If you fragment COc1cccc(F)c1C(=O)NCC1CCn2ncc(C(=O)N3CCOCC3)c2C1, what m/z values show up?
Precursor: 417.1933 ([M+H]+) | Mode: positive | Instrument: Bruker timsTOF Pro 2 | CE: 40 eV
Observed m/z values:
(312.115, 1.00) [C17H15FN3O2+] (330.126, 0.69) [C17H17FN3O3+] (153.035, 0.33) [C8H6FO2+] (161.072, 0.27) (179.083, 0.13) (286.135, 0.05) [C16H17FN3O+] (297.091, 0.04) (135.092, 0.03) (258.104, 0.02) [C14H13FN3O+] (204.078, 0.02)
Collision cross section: 195.9
